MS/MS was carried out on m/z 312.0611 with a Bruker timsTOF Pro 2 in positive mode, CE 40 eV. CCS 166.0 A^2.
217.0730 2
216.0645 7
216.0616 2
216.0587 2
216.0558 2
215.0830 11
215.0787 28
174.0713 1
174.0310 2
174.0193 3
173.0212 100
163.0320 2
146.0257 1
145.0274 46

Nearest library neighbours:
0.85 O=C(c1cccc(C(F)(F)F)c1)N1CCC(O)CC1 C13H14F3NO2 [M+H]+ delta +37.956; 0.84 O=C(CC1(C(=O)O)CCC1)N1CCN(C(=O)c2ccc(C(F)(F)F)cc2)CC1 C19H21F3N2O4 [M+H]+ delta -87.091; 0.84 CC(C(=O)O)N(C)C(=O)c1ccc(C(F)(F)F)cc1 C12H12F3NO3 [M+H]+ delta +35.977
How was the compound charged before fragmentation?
[M+H]+
Which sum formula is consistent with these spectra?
C10H12F3N3O3S
Write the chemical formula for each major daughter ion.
215.0787 C10H10F3N2+; 173.0212 C8H4F3O+
Key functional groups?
amide, sulfonamide, benzene ring, trifluoromethyl
Assigned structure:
c1(C(F)(F)F)ccc(C(=O)NCCNS(N)(=O)=O)cc1
